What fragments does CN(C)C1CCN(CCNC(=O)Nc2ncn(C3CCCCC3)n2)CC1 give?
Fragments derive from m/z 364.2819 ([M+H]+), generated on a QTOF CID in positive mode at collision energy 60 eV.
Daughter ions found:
236.151 148 C11H18N5O+
154.073 932 C5H8N5O+
153.102 24 C8H13N2O+
127.124 39 C7H15N2+
111.031 999 C3H3N4O+
98.097 57 C6H12N+
85.051 30 C2H5N4+
84.081 40 C5H10N+
83.086 22 C6H11+
Ion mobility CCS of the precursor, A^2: 198.1
